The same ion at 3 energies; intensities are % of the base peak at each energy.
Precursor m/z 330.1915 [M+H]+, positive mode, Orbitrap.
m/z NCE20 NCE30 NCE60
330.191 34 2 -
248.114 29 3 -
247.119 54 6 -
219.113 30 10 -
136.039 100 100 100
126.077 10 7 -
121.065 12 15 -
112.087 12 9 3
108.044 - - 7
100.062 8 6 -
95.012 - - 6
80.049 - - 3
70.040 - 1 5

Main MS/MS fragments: 219.113 C12H15N2O2+; 136.039 C7H6NO2+; 112.087 C5H10N3+
MolecularFormula: C17H23N5O2
Structure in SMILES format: CCCn1cnnc1C1CCCCN1C(=O)c1ccc(OC)nc1
